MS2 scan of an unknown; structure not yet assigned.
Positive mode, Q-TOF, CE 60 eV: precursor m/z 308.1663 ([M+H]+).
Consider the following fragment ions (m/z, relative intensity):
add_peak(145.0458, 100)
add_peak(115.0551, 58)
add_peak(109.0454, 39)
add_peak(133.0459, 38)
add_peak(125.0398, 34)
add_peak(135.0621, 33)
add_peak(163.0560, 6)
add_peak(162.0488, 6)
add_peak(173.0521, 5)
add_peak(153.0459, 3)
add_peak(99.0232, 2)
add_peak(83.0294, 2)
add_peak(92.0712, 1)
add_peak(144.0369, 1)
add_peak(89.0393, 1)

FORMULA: C17H22FNO3
GROUPS: amide; alcohol; benzene ring; aryl fluoride
SMILES: O=C(NCC(O)COCC1CC1)C1CC1c1ccccc1F
NAME: N-[3-(cyclopropylmethoxy)-2-hydroxypropyl]-2-(2-fluorophenyl)cyclopropane-1-carboxamide
